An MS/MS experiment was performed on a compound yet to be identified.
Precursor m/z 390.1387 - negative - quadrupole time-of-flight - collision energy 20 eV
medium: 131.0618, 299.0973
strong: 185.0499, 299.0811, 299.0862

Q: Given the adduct [M-H]-, what is the neutral mass? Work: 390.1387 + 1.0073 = 391.1460 Da.
formula_candidates=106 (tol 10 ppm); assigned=C21H21N5OS; error=-1.8 ppm; rdbe=14
Taking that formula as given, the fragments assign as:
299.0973 C15H15N4OS-, loss of C6H5N
185.0499 C6H9N4OS-, loss of C15H11N
Substructure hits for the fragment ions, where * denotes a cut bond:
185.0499 *Sc1nnc(N2CCOCC2)n1*
Annotated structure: 4-({[4-benzyl-5-(morpholin-4-yl)-4H-1,2,4-triazol-3-yl]sulfanyl}methyl)benzonitrile (C21H21N5OS), N#Cc1ccc(CSc2nnc(N3CCOCC3)n2Cc2ccccc2)cc1
